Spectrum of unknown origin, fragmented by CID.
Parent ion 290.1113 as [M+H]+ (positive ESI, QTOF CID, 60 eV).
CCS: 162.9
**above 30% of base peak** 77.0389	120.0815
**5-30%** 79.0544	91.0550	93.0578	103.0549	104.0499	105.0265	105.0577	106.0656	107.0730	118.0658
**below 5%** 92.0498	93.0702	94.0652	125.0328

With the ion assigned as [M+H]+, the free molecule has mass 290.1113 - 1.0073 = 289.1040.
Formula: C12H14F3N3O2, +0.7 ppm, RDBE 6 (one of 28 candidates at 10 ppm).
Fragment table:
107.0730 C7H9N+, loss of C5H6F3N2O2
106.0656 C7H8N+, loss of C5H7F3N2O2
105.0577 C7H7N+, loss of C5H8F3N2O2
104.0499 C7H6N+, loss of C5H9F3N2O2
93.0578 C6H7N+, loss of C6H8F3N2O2
79.0544 C6H7+, loss of C6H8F3N3O2
77.0389 C6H5+, loss of C6H10F3N3O2; phenyl
Substructure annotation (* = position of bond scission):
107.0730 *N(C)c1ccccc1
106.0656 *N(C)c1ccccc1
105.0577 *N(C)c1ccccc1
104.0499 *N(C)c1ccccc1
Name: 1-{2-[methyl(phenyl)amino]acetyl}-3-(2,2,2-trifluoroethyl)urea; Formula: C12H14F3N3O2; SMILES: CN(CC(=O)NC(=O)NCC(F)(F)F)c1ccccc1
